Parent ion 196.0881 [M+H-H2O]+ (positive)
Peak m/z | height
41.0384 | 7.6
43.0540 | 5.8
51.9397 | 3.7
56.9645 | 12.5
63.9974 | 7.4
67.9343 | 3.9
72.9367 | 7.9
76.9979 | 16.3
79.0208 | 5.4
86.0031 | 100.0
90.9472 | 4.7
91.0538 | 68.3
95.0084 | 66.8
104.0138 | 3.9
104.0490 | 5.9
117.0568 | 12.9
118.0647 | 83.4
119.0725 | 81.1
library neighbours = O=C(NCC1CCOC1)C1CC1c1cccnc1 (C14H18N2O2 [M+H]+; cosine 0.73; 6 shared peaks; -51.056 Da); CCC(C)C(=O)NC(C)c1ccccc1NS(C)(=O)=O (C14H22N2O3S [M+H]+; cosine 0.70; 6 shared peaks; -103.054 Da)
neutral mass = 213.0920
formula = C11H16ClNO
precursor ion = C11H15ClN+
diagnostic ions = 91.0538 = benzyl/tropylium
rdbe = 4
smiles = CC(C)NCC(O)c1ccccc1Cl
name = Clorprenaline
instrument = Orbitrap ID-X
collision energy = NCE 60
